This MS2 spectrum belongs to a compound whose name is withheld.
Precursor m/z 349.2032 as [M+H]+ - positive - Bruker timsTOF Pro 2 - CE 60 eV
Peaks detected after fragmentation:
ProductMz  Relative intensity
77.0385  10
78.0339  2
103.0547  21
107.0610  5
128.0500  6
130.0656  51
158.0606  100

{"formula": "C21H24N4O", "smiles": "CN(C(=O)c1cn(C)c2ccccc12)C1CCN(c2ccccn2)CC1"}
